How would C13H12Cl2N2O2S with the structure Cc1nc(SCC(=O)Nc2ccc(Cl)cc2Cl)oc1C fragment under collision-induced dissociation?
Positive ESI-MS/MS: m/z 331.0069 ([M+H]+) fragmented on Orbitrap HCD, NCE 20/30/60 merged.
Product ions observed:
ProductMz:
42.0336 54.0335 55.0539 58.9947 82.0647 98.0596 100.0211 128.0160 142.0317 160.0423 170.0268 173.9869 331.0065
RA:
5 3 23 3 29 2 13 10 42 5 100 2 26
